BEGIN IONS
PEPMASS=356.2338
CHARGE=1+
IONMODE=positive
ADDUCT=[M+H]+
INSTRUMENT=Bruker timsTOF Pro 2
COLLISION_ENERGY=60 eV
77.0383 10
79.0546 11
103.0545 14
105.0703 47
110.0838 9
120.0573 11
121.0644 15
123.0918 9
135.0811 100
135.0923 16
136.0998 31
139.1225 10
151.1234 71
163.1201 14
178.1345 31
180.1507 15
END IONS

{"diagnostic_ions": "77.0383 = phenyl", "formula": "C21H29N3O2", "rdbe": "9", "smiles": "COc1cccc(C(C)CC(=O)N2CCc3c(nc(C(C)C)n3C)C2)c1"}
